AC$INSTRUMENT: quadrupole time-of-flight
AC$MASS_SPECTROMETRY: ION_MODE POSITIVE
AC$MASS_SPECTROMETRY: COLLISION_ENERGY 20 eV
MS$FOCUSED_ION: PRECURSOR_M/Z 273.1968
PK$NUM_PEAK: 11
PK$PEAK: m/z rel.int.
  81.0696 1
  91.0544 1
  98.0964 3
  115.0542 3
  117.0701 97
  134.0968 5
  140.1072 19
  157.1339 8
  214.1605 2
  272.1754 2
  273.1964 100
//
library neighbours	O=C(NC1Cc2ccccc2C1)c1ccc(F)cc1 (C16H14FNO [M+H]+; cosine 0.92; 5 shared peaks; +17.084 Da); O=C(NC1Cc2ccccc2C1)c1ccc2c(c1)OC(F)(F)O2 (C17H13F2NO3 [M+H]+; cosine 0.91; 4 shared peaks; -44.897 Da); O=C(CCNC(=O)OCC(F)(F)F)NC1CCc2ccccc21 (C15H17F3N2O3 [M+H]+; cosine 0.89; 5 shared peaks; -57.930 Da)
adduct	[M+H]+
candidate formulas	C14H25FN2O2 (-1.8 ppm), C17H24N2O (+2.4 ppm), C15H29O2P (-3.6 ppm), C16H29ClO (-4.3 ppm), C10H21FN8 (+8.1 ppm); 8 CHNOPSFCl formulas within 10 ppm
formula	C17H24N2O
smiles	CC(=O)NC1CCC(NCC2Cc3ccccc32)CC1
